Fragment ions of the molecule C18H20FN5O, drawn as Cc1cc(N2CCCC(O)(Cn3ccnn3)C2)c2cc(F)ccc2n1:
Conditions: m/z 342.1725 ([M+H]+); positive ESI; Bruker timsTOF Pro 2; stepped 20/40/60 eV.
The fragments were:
161.064 21 C10H8FN+
175.080 22
188.081 15
189.083 54 C11H10FN2+
203.098 52 C12H12FN2+
257.145 18 C16H18FN2+
273.140 32 C16H18FN2O+
342.173 100 C18H21FN5O+
CCS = 173.1
